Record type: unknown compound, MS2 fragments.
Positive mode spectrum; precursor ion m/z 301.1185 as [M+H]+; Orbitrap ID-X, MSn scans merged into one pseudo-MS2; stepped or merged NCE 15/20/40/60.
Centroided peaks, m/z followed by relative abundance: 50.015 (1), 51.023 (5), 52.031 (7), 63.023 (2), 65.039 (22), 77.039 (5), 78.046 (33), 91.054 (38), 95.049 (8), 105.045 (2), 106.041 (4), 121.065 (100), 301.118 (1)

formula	C16H16N2O4
smiles	COc1cccc(CN(C)C(=O)c2ccc(C(=O)O)cn2)c1
